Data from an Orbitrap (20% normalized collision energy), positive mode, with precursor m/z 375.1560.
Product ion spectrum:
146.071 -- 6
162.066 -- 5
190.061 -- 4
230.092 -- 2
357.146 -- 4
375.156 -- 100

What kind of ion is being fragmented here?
[M+H]+
Candidate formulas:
C20H18N6O2 (-1.1 ppm), C22H21F3O2 (-1.7 ppm), C13H23F4N4O2P (-2.0 ppm), C20H20F6 (+4.8 ppm); 56 CHNOPSFCl formulas within 5 ppm
What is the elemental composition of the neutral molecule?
C20H18N6O2
Major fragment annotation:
357.146 C20H17N6O+, 146.071 C8H8N3+
Structural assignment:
COc1cccc(-c2cc(NC(=O)c3cccc(-n4cccn4)n3)n(C)n2)c1
